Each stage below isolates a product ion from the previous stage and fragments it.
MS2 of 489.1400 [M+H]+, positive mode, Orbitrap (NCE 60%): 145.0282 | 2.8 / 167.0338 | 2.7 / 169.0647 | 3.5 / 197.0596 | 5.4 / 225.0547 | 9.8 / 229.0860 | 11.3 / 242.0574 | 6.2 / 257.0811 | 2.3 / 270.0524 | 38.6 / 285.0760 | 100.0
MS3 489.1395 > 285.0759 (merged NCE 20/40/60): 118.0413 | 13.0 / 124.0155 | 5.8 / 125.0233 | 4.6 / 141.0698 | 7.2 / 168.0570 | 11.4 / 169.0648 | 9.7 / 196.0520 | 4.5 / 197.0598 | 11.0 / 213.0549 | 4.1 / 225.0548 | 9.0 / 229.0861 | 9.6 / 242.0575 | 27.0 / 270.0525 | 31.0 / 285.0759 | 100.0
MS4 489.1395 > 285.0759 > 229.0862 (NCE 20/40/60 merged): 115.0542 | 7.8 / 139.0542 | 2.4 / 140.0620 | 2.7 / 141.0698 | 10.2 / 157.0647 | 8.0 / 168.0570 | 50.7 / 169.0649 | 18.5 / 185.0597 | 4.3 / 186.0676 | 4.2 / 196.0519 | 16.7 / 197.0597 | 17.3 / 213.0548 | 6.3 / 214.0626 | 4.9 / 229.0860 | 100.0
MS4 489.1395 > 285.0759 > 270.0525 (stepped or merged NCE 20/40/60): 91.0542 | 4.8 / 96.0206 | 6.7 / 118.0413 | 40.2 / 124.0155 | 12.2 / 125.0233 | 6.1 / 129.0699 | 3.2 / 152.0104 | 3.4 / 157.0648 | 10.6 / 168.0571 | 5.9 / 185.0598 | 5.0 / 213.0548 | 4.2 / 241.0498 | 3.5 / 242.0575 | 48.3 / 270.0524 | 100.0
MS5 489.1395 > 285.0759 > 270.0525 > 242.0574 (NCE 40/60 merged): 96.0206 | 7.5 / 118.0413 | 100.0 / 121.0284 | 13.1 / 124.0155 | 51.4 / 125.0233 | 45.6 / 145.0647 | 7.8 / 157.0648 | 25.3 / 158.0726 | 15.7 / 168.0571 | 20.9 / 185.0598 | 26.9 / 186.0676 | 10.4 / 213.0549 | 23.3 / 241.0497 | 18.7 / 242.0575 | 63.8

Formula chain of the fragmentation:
C24H25O11+ -(C8H12O6)-> C16H13O5+ -(C2O2)-> C14H13O3+
C24H25O11+ -(C8H12O6)-> C16H13O5+ -(CH3)-> C15H10O5+ -(CO)-> C14H10O4+
- State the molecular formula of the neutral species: C24H24O11
- What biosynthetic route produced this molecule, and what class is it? Shikimates and Phenylpropanoids > Isoflavonoids
- Structure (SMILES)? COc1cc2c(=O)c(-c3ccc(O)cc3)coc2cc1OC1OC(COC(C)=O)C(O)C(O)C1O
- Molecule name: 6''-O-ACETYLGLYCITIN
- Note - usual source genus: Glycine
